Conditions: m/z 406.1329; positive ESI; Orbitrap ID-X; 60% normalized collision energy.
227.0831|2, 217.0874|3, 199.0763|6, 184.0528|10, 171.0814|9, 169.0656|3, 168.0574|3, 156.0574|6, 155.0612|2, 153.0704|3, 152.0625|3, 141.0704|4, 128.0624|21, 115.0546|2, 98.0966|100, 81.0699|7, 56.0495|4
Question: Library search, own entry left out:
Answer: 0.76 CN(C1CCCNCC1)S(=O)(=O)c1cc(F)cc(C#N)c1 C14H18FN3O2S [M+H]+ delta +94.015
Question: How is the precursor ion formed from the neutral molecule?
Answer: [M+H]+
Question: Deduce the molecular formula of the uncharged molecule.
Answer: C20H23NO6S
Question: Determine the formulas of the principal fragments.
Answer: 184.0528 C12H8O2+; 171.0814 C12H11O+; 156.0574 C11H8O+; 98.0966 C6H12N+; 81.0699 C6H9+
Question: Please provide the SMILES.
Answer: COc1ccccc1Oc1ccc(S(=O)(=O)NC2(C(=O)O)CCCCC2)cc1
